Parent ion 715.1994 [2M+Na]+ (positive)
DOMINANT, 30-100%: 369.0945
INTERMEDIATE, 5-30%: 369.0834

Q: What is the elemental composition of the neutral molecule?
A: C17H13F3N4O
Q: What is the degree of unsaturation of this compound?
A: 12
Q: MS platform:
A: Bruker timsTOF Pro 2
Q: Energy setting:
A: stepped 20/40 eV
